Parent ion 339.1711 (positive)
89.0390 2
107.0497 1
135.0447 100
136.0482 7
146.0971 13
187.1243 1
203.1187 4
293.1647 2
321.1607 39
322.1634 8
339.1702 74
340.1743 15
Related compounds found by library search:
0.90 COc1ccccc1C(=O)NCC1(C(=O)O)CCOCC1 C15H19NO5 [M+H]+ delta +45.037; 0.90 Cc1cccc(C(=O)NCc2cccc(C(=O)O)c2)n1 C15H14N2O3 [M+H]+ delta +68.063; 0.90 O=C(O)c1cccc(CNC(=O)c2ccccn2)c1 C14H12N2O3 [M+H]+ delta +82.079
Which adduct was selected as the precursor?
[M+H]+
Chemical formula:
C20H22N2O3
Hydrogen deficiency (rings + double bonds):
11
In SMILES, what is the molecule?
CN(C(=O)c1cccc(CO)c1)C1CCCN(c2ccccc2)C1=O
Which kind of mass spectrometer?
Bruker timsTOF Pro 2
Which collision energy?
20 eV
CCS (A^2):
184.8
